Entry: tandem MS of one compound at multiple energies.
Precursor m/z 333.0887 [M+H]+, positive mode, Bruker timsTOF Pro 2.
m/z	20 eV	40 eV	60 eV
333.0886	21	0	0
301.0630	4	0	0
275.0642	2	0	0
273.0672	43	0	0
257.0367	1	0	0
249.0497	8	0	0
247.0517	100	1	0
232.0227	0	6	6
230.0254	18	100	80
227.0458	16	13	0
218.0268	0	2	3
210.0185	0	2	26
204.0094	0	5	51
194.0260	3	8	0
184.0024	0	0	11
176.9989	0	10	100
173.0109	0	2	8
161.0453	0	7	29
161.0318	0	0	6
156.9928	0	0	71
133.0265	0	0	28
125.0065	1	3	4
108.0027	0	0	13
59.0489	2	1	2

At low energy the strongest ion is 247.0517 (C10H10F3N2S+), but at high energy 176.9989 (C7H4F3S+) outgrows it.
Q: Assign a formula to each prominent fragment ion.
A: 273.0672 C12H12F3N2S+; 247.0517 C10H10F3N2S+; 230.0254 C10H7F3NS+; 210.0185 C10H6F2NS+; 204.0094 C8H5F3NS+; 184.0024 C8H4F2NS+; 176.9989 C7H4F3S+
Q: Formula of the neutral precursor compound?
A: C14H15F3N2O2S
Q: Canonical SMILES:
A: COC(C)C(=O)Nc1cc(C(F)(F)F)ccc1SCCC#N
